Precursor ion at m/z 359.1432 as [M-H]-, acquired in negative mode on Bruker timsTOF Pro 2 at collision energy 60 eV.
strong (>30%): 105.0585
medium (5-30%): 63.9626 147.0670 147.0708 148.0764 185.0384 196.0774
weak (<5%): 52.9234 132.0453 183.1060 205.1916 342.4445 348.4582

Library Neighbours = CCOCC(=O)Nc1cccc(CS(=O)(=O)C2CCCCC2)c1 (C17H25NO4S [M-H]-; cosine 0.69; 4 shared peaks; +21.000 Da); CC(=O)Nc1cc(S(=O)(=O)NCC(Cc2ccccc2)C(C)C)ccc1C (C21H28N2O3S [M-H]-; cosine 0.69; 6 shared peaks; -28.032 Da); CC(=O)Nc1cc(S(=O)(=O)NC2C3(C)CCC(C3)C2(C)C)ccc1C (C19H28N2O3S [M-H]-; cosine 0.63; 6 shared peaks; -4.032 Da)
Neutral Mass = 360.1508
Candidate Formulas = C19H24N2O3S (-0.8 ppm), C16H28ClF3OS (+0.9 ppm), C11H23ClF2N6O3 (+4.6 ppm), C15H23F2N4O2P (-6.1 ppm); 86 CHNOPSFCl formulas within 10 ppm
Formula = C19H24N2O3S
Precursor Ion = C19H23N2O3S-
Fragments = 185.0384 C7H9N2O2S-; 105.0585 C7H7N-; 63.9626 O2S-
Rdbe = 9
Smiles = c1(C)ccc(S(=O)(=O)NC(C)CCc2ccccc2)cc1NC(C)=O
